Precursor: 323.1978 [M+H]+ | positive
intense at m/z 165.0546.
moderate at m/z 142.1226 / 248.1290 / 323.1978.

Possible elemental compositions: C18H22N6 (-0.2 ppm), C17H26N2O4 (+3.9 ppm), C15H28F2N2OS (+4.6 ppm); 13 CHNOPSFCl formulas within 5 ppm. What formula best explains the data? C17H26N2O4. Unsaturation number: 6. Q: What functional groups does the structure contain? amide, methoxy, tertiary amine, benzene ring, piperidine. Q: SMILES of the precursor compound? COCCN1CCC(NC(=O)c2ccc(OC)cc2OC)CC1. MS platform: Orbitrap ID-X. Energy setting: NCE 30.
